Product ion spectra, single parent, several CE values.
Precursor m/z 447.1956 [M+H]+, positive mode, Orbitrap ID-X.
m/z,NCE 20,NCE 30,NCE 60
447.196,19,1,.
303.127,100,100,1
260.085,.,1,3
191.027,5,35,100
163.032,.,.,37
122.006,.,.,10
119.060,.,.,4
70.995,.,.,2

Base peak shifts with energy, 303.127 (C15H19N4OS+) first, then 191.027 (C9H7N2OS+) at the top of the ramp.
FRAGMENTS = 303.127 C15H19N4OS+; 191.027 C9H7N2OS+; 163.032 C8H7N2S+
FORMULA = C24H26N6OS
SMILES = Cc1nc(-n2cccc2)sc1C(=O)N1CCN(CCn2ccnc2-c2ccccc2)CC1
